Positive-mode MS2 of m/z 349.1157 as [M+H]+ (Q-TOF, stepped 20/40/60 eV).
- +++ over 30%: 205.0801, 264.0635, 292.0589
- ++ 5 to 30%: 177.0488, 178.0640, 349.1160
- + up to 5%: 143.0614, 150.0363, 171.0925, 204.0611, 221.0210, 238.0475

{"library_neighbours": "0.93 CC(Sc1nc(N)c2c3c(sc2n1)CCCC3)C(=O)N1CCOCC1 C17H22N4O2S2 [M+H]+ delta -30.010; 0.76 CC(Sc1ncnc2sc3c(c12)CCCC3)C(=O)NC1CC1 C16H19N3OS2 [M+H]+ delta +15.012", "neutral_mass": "348.1079", "formula": "C16H20N4OS2", "groups": "amide, thioether, thiophene, pyrimidine", "smiles": "CC(Sc1nc(N)c2c3c(sc2n1)CCCC3)C(=O)NC1CC1"}
